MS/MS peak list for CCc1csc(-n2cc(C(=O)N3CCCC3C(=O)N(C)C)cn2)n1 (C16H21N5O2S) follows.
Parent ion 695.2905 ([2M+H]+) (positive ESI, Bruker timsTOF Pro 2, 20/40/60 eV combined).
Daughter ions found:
high, above 30% of base peak: 206.039 [C9H8N3OS+]; 275.096 [C13H15N4OS+]; 303.091 [C14H15N4O2S+].
Ion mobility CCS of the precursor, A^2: 253.4
